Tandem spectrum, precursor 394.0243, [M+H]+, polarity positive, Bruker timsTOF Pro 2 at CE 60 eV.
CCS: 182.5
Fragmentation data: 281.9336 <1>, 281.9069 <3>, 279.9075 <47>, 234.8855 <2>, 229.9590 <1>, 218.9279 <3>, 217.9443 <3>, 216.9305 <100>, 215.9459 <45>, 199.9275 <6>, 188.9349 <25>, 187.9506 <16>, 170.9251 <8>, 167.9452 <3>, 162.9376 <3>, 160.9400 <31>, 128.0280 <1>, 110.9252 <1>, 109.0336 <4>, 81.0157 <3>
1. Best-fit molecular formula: C13H17BrFN3O3S
2. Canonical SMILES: CNC1CCCN(C(=O)c2cc(F)cc(S(N)(=O)=O)c2Br)C1
